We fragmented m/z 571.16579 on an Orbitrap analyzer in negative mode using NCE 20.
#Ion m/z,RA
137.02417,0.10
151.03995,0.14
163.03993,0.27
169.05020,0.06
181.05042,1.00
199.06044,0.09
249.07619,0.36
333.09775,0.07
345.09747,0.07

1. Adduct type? [M+HCOO]-
2. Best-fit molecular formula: C24H30O13
3. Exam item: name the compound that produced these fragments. 6-O-Veratroylcatalpol
4. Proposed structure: COc1ccc(C(=O)OC2C3C=COC(OC4OC(CO)C(O)C(O)C4O)C3C3(CO)OC23)cc1OC
